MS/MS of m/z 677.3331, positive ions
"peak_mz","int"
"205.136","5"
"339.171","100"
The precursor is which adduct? [2M+H]+. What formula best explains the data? C20H22N2O3. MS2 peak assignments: 339.171 C20H23N2O3+; 205.136 C12H17N2O+. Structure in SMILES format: O=C(Cc1ccccc1O)NCc1cccc(NC(=O)C2CCC2)c1. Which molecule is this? N-(3-{[2-(2-hydroxyphenyl)acetamido]methyl}phenyl)cyclobutanecarboxamide. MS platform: Bruker timsTOF Pro 2. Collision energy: 20 eV. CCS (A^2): 259.5.
